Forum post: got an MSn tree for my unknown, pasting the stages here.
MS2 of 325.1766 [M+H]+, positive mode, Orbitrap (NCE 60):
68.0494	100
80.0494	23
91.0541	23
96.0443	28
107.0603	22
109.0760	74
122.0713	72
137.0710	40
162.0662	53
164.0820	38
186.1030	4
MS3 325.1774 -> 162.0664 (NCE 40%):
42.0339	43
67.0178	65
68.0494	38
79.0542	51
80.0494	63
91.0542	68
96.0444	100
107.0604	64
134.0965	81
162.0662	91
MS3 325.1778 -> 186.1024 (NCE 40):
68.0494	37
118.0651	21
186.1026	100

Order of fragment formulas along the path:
C17H21N6O+ -(C9H13N3)-> C8H8N3O+
From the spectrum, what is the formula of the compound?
C17H20N6O
Tentative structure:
Cc1c(C(=O)N2CC3C4C=CC(C4)C3C2)nnn1-c1cnn(C)c1
